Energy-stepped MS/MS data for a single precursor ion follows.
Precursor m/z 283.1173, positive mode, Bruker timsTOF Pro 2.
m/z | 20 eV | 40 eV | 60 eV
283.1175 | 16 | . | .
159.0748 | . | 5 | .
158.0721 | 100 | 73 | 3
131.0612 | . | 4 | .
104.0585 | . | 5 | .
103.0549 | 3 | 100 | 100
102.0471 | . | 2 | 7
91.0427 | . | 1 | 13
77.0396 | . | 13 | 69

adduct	[M+H]+
fragments	158.0721 C9H8N3+; 77.0396 C6H5+
formula	C13H13F3N4
smiles	FC(F)(F)C1CN(Cc2cnn(-c3ccccc3)n2)C1
